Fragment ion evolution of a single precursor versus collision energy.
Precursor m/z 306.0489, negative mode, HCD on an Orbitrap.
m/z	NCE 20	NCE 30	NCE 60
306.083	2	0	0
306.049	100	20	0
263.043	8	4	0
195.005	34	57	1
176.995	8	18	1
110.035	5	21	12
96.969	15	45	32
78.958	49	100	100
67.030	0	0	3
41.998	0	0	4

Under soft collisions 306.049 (C9H13N3O7P-) leads; under hard collisions 78.958 (O3P-) leads.
- Ion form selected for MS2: [M-H]-
- What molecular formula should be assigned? C9H14N3O7P
- In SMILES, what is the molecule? Nc1ccn(C2CC(O)C(COP(=O)(O)O)O2)c(=O)n1
- Name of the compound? [(2R,3S,5R)-3-hydroxy-5-(2-hydroxy-4-iminopyrimidin-1-yl)oxolan-2-yl]methyl dihydrogen phosphate
- Primary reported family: Enterobacteriaceae
